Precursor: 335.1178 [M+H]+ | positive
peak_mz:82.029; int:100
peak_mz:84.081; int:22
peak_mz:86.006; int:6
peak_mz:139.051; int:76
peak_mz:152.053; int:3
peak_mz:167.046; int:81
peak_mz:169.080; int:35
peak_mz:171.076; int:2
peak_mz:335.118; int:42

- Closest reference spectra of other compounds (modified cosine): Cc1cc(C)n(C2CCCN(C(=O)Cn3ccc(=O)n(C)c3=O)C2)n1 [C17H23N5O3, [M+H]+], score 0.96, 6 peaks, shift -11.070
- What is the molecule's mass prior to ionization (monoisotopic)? 334.1100
- Formulas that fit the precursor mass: C15H18N4O3S (+1.7 ppm), C14H21Cl2FN4 (-6.6 ppm), C11H20ClN6O2P (+9.4 ppm); 78 CHNOPSFCl formulas within 10 ppm
- What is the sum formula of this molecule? C15H18N4O3S
- Which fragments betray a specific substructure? 84.081 = tetrahydropyridinium (piperidine type)
- Annotation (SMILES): c1cn(CC(=O)N2CCCCC2c2nccs2)c(=O)n(C)c1=O
- Record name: 3-methyl-1-{2-oxo-2-[2-(1,3-thiazol-2-yl)piperidin-1-yl]ethyl}-1,2,3,4-tetrahydropyrimidine-2,4-dione
- MS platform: Bruker timsTOF Pro 2
- Energy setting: stepped 20/40/60 eV
- Collision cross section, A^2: 171.1
